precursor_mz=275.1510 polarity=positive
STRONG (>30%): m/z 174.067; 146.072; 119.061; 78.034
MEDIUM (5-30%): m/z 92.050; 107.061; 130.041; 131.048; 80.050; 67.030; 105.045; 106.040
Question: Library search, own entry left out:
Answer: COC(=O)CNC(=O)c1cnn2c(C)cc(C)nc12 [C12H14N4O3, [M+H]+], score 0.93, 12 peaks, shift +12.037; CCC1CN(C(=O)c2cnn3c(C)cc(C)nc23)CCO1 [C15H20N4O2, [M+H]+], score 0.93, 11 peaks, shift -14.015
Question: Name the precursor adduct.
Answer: [M+H]+
Question: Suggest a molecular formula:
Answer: C14H18N4O2
Question: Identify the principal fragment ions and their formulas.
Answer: 174.067 C9H8N3O+; 146.072 C8H8N3+; 78.034 C5H4N+
Question: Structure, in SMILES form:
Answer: Cc1cc(C)n2ncc(C(=O)N3CCOCC3C)c2n1
Question: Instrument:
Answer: Bruker timsTOF Pro 2
Question: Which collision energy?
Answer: 60 eV
Question: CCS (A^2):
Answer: 160.7
